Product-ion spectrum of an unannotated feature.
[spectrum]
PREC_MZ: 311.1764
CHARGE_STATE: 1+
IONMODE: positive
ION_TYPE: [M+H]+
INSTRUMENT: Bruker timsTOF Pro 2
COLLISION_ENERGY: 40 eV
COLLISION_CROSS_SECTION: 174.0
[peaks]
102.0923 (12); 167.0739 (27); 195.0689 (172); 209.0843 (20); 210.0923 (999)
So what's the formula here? C19H22N2O2
Deduced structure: Cc1ccc(Nc2ccccc2C(=O)N2CCC(CO)C2)cc1
